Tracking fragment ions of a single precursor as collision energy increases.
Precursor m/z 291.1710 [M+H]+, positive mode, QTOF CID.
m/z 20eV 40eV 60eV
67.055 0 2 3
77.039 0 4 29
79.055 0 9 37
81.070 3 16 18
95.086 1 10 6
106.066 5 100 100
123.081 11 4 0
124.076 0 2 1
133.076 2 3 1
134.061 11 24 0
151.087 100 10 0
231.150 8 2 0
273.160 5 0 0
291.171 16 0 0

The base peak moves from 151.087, C8H11N2O+, at the lowest energy to 106.066, C7H8N+, at the highest.
Q: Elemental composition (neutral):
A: C16H22N2O3
Q: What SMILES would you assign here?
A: CCc1ccnc(C(=O)NC2(CC(=O)O)CCCCC2)c1
